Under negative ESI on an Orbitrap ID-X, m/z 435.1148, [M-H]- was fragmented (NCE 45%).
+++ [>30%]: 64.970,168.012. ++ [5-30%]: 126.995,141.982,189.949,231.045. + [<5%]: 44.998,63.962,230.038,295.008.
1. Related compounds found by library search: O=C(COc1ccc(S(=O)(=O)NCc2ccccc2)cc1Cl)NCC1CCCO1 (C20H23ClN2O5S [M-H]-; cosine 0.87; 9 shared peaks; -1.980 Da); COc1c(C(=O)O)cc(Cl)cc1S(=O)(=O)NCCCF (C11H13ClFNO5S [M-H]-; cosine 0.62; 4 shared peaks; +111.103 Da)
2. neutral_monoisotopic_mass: 436.1224
3. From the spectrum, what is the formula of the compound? C21H25ClN2O4S
4. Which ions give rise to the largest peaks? 189.949 C6H3ClO3S-, 168.012 C7H6NO2S-, 126.995 C6H4ClO-, 64.970 HO2S-, 63.962 O2S-
5. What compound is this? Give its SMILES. c1(CNS(=O)(=O)c2ccc(OCC(=O)N3CCCCCC3)c(Cl)c2)ccccc1
6. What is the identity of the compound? 4-[2-(1-azepanyl)-2-oxoethoxy]-N-benzyl-3-chlorobenzenesulfonamide
